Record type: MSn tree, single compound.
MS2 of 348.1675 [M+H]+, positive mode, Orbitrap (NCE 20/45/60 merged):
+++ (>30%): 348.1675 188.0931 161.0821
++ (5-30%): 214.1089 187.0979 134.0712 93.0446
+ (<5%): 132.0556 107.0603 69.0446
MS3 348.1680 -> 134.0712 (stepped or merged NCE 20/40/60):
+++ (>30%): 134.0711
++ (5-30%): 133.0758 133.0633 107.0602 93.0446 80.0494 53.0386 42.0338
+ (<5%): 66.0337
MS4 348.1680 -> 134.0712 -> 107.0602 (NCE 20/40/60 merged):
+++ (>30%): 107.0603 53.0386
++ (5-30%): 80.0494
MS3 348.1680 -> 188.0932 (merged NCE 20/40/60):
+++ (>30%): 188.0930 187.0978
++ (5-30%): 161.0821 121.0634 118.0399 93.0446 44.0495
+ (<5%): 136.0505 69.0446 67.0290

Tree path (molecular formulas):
C17H18N9+ -(C10H10N6)-> C7H8N3+ -(CHN)-> C6H7N2+
C17H18N9+ -(C8H8N4)-> C9H10N5+
Q: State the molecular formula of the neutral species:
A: C17H17N9
Q: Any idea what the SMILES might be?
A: c1cnn(-c2cc(N3CCN(c4nccn5nccc45)CC3)ncn2)c1
